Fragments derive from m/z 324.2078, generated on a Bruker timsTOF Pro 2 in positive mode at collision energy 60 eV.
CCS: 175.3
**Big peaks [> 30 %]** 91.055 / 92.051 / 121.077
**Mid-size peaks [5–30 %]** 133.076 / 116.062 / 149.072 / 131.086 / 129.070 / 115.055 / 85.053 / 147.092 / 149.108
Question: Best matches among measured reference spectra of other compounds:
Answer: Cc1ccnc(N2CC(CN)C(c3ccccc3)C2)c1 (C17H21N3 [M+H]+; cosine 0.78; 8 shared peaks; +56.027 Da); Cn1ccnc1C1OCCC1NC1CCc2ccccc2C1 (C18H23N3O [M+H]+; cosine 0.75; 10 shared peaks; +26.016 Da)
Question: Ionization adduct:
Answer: [M+H]+
Question: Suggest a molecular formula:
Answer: C20H25N3O
Question: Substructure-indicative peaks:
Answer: 91.055 = benzyl/tropylium
Question: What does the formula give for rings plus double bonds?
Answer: 10
Question: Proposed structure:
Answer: c1ccc(C(NCc2cccnc2N2CCOCC2)C2CC2)cc1
Question: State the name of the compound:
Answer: [cyclopropyl(phenyl)methyl]({[2-(morpholin-4-yl)pyridin-3-yl]methyl})amine
